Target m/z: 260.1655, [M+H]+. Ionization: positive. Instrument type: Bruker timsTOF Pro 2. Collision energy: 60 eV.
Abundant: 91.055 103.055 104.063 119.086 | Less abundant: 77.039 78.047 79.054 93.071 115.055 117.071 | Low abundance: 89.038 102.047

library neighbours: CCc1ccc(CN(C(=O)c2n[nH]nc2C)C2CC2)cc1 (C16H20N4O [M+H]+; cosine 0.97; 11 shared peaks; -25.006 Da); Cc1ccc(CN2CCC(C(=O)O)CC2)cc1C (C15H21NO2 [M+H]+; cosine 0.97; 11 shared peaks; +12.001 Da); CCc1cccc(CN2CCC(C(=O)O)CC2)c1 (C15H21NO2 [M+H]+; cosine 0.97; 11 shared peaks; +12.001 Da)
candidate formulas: C13H22FNO3 (-0.6 ppm), C16H21NO2 (+3.8 ppm), C6H19F2N7O2 (+5.4 ppm), C13H25NO2S (-9.2 ppm), C9H18FN7O (+9.8 ppm); 8 CHNOPSFCl formulas within 10 ppm
formula: C16H21NO2
fragments: 119.086 C9H11+, 117.071 C9H9+, 115.055 C9H7+, 104.063 C8H8+, 103.055 C8H7+, 91.055 C7H7+, 78.047 C6H6+, 77.039 C6H5+
groups: carboxylic acid, tertiary amine, benzene ring, pyrrolidine
smiles: CCc1cccc(CN2C3CCC2C(C(=O)O)C3)c1
